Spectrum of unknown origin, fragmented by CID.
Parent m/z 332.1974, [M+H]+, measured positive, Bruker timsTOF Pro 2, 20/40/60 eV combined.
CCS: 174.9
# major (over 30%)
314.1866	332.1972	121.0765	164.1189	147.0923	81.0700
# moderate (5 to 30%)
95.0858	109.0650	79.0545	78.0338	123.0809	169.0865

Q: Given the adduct [M+H]+, what is the neutral mass? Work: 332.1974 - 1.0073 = 331.1901 Da.
The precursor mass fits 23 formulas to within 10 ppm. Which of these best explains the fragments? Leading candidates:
C11H25N9OS -0.5 ppm, 100%
C18H25N3O3 +1.6 ppm, 100%
C12H26N7O2P +4.7 ppm, 100%
C11H22FN9O2 +6.3 ppm, 98%
C14H21N9O +9.7 ppm, 98%
Rather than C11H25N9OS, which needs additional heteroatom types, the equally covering C18H25N3O3 is selected (+1.6 ppm, RDBE 8).
Main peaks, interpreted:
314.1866 C18H24N3O2+, loss of water (H2O)
164.1189 C9H14N3+, loss of C9H12O3
147.0923 C9H11N2+, loss of C9H15NO3
121.0765 C7H9N2+, loss of C11H17NO3
109.0650 C7H9O+, loss of C11H17N3O2
95.0858 C7H11+, loss of C11H15N3O3
81.0700 C6H9+, loss of C12H17N3O3
Product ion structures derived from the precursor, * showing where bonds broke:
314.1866 *C(=O)CC1(CC(=O)N2CCN(c3ccccn3)CC2)CCCC1
164.1189 *N1CCN(c2ccccn2)CC1
147.0923 *CCN(CC*)c1ccccn1
95.0858 *CC1(C*)CCCC1
The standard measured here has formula C18H25N3O3 and structure O=C(O)CC1(CC(=O)N2CCN(c3ccccn3)CC2)CCCC1.
